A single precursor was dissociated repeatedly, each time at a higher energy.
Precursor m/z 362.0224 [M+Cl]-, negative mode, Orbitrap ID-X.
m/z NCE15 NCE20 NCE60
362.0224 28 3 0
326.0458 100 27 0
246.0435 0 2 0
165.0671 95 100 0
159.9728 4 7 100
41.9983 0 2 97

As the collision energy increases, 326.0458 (C14H14Cl2N3O2-) gives way to 159.9728 (C6H4Cl2N-) as the dominant ion.
Q: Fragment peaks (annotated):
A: 326.0458 C14H14Cl2N3O2-; 165.0671 C8H9N2O2-; 159.9728 C6H4Cl2N-; 41.9983 CNO-
Q: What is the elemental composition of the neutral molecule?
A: C14H15Cl2N3O2
Q: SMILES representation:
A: Cn1cccc1C(O)CNC(=O)Nc1ccc(Cl)c(Cl)c1
